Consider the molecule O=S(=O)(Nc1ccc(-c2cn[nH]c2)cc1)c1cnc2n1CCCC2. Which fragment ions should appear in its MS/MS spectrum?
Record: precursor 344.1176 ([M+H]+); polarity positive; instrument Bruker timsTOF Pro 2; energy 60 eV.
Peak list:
30-100%: m/z 131.061 123.092 122.084 158.071
5-30%: m/z 81.045 104.050 82.066 82.053 105.050 187.054 77.039 121.076
Collision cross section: 183.2
